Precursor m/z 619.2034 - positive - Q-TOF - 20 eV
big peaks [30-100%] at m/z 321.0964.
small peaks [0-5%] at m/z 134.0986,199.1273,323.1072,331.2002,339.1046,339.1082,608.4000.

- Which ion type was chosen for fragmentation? [2M+Na]+
- Which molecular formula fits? C15H14N4O3
- Which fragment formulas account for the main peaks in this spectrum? 321.0964 C15H14N4NaO3+
- Compound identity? 3-methoxy-N-(3-methyl-1-phenyl-1H-pyrazol-4-yl)-1,2-oxazole-5-carboxamide
- Resolved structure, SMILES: COc1cc(C(=O)Nc2cn(-c3ccccc3)nc2C)on1
